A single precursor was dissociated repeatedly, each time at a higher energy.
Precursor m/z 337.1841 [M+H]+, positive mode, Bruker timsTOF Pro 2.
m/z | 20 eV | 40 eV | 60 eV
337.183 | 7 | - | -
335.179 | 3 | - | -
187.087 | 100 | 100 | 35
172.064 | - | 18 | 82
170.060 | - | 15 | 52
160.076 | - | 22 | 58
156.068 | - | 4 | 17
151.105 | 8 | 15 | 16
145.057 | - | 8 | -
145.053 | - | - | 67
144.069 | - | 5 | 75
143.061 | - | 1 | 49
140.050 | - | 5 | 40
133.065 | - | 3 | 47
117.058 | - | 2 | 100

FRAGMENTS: 187.087 C11H11N2O+; 172.064 C10H8N2O+; 170.060 C11H8NO+; 156.068 C10H8N2+; 151.105 C6H13F2N2+; 143.061 C9H7N2+; 140.050 C10H6N+
FORMULA: C17H22F2N4O
SMILES: COc1ccc(-c2n[nH]cc2CN2CCN(CC(F)F)CC2)cc1
